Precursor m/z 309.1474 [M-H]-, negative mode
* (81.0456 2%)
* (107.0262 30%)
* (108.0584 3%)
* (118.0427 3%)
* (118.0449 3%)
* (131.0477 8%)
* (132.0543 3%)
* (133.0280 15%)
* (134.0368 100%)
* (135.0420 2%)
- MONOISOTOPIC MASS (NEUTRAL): 310.1542
- Possible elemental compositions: C16H18N6O (+1.5 ppm), C12H23FN2O6 (+2.1 ppm), C15H23ClN4O (-4.4 ppm); 31 CHNOPSFCl formulas within 10 ppm
- Elemental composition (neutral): C16H18N6O
- Compound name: 3-[1-(6-methylpyrimidin-4-yl)piperidin-4-yl]-1H,2H,3H-imidazo[4,5-b]pyridin-2-one
- What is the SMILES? c1nc(C)cc(N2CCC(n3c(=O)[nH]c4cccnc43)CC2)n1
- MS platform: Bruker timsTOF Pro 2
- Energy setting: 60 eV
- CCS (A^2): 180.3
